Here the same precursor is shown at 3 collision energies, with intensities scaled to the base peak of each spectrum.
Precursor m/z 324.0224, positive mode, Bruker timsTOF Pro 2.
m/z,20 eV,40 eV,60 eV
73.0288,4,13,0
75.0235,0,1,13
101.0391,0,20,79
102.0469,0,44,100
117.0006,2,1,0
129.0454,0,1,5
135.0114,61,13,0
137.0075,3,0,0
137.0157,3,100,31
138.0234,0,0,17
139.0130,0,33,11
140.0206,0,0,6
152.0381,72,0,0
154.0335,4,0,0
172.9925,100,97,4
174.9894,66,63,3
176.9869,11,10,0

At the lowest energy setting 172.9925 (C8H7Cl2+) is the base peak; at the highest, 102.0469 (C8H6+) is.
Precursor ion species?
[M+H]+
Major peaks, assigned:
172.9925 C8H7Cl2+, 152.0381 C4H10NO3S+, 138.0234 C3H8NO3S+, 137.0157 C8H6Cl+, 135.0114 C4H7O3S+, 102.0469 C8H6+, 101.0391 C8H5+, 75.0235 C6H3+
What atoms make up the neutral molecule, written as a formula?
C12H15Cl2NO3S
Record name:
N-[1-(2,3-dichlorophenyl)ethyl]-3-methanesulfonylpropanamide
Propose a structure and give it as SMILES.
CC(NC(=O)CCS(C)(=O)=O)c1cccc(Cl)c1Cl
